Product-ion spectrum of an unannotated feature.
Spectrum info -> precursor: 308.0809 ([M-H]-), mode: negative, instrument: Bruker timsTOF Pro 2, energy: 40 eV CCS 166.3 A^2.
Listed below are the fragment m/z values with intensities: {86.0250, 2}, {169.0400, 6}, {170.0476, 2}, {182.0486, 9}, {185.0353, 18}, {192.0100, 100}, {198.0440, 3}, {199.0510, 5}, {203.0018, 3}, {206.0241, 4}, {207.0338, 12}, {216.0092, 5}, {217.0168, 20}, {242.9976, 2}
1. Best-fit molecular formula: C14H16ClN3O3
2. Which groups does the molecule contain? amide, alcohol, methoxy, aniline nitrogen, benzene ring, pyridine, aryl chloride
3. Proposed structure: CNC(=O)C(O)CNc1c(Cl)cnc2ccc(OC)cc12
